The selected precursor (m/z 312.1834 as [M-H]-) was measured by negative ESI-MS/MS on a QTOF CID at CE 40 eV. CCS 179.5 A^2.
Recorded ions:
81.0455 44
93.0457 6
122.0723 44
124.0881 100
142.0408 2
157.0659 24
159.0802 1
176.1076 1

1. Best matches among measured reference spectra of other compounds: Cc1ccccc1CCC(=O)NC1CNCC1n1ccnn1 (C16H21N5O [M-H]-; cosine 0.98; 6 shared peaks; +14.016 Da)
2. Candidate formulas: C17H23N5O (+1.3 ppm), C14H24FN5O2 (-2.3 ppm), C16H28ClN3O (-4.5 ppm), C13H29ClFN3O2 (-8.2 ppm), C11H28ClN5O3 (+8.3 ppm); 18 CHNOPSFCl formulas within 10 ppm
3. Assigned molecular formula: C17H23N5O
4. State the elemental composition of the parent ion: C17H22N5O-
5. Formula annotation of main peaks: 157.0659 C11H9O-, 124.0881 C6H10N3-, 122.0723 C6H8N3-, 93.0457 C5H5N2-, 81.0455 C4H5N2-
6. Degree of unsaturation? 9
7. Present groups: amide, secondary amine, benzene ring, pyrrolidine
8. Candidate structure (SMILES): C(=O)(CCc1ccc(C)cc1C)NC1CNCC1n1ccnn1
